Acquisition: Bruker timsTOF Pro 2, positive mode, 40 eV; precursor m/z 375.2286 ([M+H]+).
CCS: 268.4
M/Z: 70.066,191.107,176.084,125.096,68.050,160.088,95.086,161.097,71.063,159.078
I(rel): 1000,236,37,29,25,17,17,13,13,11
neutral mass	374.2206
formula	C21H30N2O4
fragments	191.107 C12H15O2+, 176.084 C11H12O2+, 70.066 C4H8N+
diagnostic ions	70.066 = pyrrolinium (proline/pyrrolidine immonium)
smiles	COc1ccc(C2CCCN2C(=O)NC2C3CCOC3C2(C)C)c(OC)c1
